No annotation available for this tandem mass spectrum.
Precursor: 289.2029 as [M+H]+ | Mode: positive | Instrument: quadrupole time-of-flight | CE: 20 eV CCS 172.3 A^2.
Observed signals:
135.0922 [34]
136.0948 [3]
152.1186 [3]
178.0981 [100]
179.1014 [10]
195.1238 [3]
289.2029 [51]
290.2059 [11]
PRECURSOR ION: C16H25N4O+
FORMULA: C16H24N4O
SMILES: Cn1cc(C2CCN(C(=O)NCC3(C4CC4)CC3)C2)cn1
